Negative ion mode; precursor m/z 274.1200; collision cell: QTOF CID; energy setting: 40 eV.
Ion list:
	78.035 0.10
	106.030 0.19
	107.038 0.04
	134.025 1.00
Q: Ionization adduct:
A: [M-H]-
Q: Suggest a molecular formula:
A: C14H17N3O3
Q: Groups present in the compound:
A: amide; alcohol; methoxy; benzene ring; pyrazole
Q: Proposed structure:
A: COc1ccc(NC(=O)Cn2cc(CCO)cn2)cc1
Q: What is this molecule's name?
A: 2-[4-(2-hydroxyethyl)-1H-pyrazol-1-yl]-N-(4-methoxyphenyl)acetamide
